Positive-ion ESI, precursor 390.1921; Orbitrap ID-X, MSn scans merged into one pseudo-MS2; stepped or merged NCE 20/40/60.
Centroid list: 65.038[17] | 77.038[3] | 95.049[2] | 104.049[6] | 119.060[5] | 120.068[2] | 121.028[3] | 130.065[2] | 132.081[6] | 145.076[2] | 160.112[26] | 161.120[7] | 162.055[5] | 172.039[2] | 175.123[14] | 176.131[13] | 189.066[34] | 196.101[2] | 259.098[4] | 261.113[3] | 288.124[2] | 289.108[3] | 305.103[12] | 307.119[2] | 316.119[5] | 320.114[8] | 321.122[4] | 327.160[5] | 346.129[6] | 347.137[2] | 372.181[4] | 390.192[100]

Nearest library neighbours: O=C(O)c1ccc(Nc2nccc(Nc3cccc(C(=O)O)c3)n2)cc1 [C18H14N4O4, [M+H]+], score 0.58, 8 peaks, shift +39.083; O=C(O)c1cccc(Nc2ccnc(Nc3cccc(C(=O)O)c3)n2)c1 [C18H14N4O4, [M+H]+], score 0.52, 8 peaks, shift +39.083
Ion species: [M+H]+
Uncharged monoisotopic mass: 389.1852
Neutral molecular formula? C22H23N5O2
Q: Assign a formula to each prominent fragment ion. 346.129 C19H16N5O2+; 320.114 C17H14N5O2+; 305.103 C17H13N4O2+; 176.131 C11H16N2+; 175.123 C11H15N2+; 161.120 C11H15N+; 160.112 C11H14N+; 65.038 C5H5+
SMILES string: O=C(O)c1cccc(Nc2ccnc(Nc3ccc(N4CCCCC4)cc3)n2)c1
